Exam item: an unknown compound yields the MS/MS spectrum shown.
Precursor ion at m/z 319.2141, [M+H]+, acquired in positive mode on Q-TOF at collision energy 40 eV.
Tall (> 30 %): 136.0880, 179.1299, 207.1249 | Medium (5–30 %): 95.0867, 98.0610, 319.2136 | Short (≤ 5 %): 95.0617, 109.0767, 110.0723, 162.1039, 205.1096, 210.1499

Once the [M+H]+ adduct is accounted for, M = 319.2141 - 1.0073 = 318.2068 Da.
Entry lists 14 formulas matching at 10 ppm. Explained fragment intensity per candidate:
C14H27FN4O3 +0.3 ppm, 100%
C15H31N2O3P -1.3 ppm, 100%
C16H31ClN2O2 -1.8 ppm, 96%
C17H26N4O2 +3.9 ppm, 100%
Equal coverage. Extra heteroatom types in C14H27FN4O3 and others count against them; C17H26N4O2 stands (+3.9 ppm, RDBE 7).
Subformula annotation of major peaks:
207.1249 C10H15N4O+, loss of C7H12O
179.1299 C9H15N4+, loss of C8H12O2
162.1039 C9H12N3+, loss of C8H15NO2
136.0880 C7H10N3+, loss of C10H17NO2
110.0723 C5H8N3+, loss of C12H19NO2
98.0610 C5H8NO+, loss of C12H19N3O
95.0867 C7H11+, loss of C10H16N4O2
Substructures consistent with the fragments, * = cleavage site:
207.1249 *C(=O)N1CCN(c2ccnc(C)n2)CC1
179.1299 *N1CCN(c2ccnc(C)n2)CC1
162.1039 *CCN(CC*)c1ccnc(C)n1
110.0723 *N(*)c1ccnc(C)n1
Best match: Cc1nccc(N2CCN(C(=O)C(O)C3CCCCC3)CC2)n1 [C17H26N4O2]
